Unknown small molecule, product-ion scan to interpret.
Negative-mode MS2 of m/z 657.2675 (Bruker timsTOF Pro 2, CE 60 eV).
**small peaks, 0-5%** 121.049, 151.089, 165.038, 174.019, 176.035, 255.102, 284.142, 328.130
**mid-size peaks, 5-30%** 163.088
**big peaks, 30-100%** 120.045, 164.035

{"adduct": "[2M-H]-", "precursor_ion": "C34H37N6O8-", "formula": "C17H19N3O4", "rdbe": "10", "smiles": "CCc1n[nH]c(=O)c(CNC(=O)c2cccc(C(=O)O)c2)c1CC"}
